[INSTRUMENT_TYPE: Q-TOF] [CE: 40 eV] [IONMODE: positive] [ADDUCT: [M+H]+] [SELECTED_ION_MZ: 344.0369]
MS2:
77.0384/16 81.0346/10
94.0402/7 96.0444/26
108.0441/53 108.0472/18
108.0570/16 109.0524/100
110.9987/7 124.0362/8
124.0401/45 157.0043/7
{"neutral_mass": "343.0281", "precursor_ion": "C14H15ClNO5S+", "fragments": "157.0043 C7H6ClO2+; 110.9987 C6H4Cl+; 109.0524 C6H7NO+; 108.0441 C6H6NO+; 77.0384 C6H5+", "diagnostic_ions": "77.0384 = phenyl", "formula": "C14H14ClNO5S", "rdbe": "8", "groups": "phenol, methoxy, aniline nitrogen, sulfonamide, benzene ring, aryl chloride", "smiles": "Oc1cccc(NS(=O)(=O)c2cc(OC)c(Cl)cc2OC)c1"}
